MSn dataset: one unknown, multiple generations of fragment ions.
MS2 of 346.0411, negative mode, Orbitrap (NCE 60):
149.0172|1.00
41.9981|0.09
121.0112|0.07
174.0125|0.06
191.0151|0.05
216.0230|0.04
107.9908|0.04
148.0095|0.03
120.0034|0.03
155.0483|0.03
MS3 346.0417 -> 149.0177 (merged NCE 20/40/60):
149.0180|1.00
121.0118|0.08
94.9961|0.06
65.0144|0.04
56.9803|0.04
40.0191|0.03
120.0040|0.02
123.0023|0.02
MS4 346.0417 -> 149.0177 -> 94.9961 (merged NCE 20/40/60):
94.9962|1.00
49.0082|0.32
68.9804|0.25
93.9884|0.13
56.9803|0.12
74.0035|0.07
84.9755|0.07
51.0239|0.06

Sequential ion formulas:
C16H13ClN3O2S- -(C9H8ClNO2)-> C7H5N2S- -(C2H2N2)-> C5H3S-
Adduct	[M-H]-
Formula	C16H14ClN3O2S
Smiles	O=C(NCC(O)c1cccc(Cl)c1)c1cn[nH]c1-c1ccsc1
